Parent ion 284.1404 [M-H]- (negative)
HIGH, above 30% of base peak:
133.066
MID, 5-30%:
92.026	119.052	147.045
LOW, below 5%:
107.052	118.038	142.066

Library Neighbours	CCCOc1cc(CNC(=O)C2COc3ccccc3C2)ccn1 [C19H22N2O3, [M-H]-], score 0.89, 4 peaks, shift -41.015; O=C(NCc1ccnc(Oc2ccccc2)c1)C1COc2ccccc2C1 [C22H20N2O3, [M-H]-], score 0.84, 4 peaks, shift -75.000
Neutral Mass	285.1477
Candidate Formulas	C16H19N3O2 (-0.2 ppm), C10H25Cl2N5 (-3.6 ppm), C15H24ClNO2 (-6.6 ppm), C12H15N9 (+9.2 ppm), C11H25FNO4P (-10.0 ppm); 23 CHNOPSFCl formulas within 10 ppm
Formula	C16H19N3O2
Fragments	133.066 C9H9O-, 119.052 C8H7O-, 107.052 C7H7O-
Groups	amide; benzene ring; pyrazole
Smiles	c1(C)nn(C)c(C)c1NC(=O)C1COc2ccccc2C1
Instrument	Bruker timsTOF Pro 2
Collision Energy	40 eV
Ccs	172.8
